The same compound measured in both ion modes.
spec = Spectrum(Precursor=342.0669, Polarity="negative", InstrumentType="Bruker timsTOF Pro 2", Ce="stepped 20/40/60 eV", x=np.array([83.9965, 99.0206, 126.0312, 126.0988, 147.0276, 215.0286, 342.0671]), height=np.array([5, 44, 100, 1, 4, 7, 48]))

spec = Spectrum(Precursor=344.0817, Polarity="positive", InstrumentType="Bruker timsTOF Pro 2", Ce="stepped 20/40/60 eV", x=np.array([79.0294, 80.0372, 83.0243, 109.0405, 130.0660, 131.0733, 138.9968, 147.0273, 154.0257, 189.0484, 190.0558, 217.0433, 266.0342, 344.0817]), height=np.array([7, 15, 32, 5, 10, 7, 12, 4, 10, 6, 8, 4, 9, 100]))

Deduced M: 343.0742 from 342.0669 as [M-H]-, 343.0744 from 344.0817 as [M+H]+.
Q: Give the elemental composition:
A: C15H13N5O3S
Q: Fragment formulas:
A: from the [M-H]- precursor, 215.0286 C11H7N2OS-; 126.0312 C4H4N3O2-
Q: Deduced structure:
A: Cn1ncc([N+](=O)[O-])c1C(=O)Nc1nc(Cc2ccccc2)cs1
